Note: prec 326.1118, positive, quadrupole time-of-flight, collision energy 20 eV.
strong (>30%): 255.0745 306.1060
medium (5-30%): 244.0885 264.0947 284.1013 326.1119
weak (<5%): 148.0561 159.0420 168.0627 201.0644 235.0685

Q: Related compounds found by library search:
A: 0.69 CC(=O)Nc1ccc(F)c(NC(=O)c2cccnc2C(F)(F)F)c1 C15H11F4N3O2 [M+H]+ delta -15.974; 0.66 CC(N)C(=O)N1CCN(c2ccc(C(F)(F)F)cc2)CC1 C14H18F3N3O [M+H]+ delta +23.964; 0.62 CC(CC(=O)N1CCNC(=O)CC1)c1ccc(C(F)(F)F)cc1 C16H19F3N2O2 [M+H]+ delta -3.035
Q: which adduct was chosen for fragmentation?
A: [M+H]+
Q: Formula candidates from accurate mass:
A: C17H18ClF2NO (+0.1 ppm), C10H12FN9O3 (-0.6 ppm), C18H16FN3S (-1.1 ppm), C10H20N3O7P (+2.0 ppm), C15H14F3N3O2 (+2.2 ppm); 59 CHNOPSFCl formulas within 10 ppm
Q: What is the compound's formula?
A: C15H14F3N3O2
Q: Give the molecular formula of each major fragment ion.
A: 306.1060 C15H14F2N3O2+, 284.1013 C13H13F3N3O+, 255.0745 C12H10F3N2O+
Q: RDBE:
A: 9
Q: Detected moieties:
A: amide, benzene ring, trifluoromethyl
Q: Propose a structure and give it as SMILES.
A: O=C(C)N1CC(c2nc(Cc3cccc(C(F)(F)F)c3)no2)C1
